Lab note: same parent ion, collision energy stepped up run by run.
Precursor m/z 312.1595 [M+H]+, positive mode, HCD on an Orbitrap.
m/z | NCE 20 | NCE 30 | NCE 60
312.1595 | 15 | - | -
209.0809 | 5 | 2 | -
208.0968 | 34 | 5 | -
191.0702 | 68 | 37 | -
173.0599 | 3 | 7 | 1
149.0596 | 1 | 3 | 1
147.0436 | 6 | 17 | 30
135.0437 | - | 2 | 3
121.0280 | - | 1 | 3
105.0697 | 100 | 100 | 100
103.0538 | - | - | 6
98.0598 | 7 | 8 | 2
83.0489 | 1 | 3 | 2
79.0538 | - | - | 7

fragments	208.0968 C11H14NO3+, 191.0702 C11H11O3+, 147.0436 C9H7O2+, 105.0697 C8H9+
formula	C19H21NO3
smiles	CC(NC(=O)CCC1COc2ccccc2O1)c1ccccc1
name	3-(2,3-dihydro-1,4-benzodioxin-2-yl)-N-(1-phenylethyl)propanamide
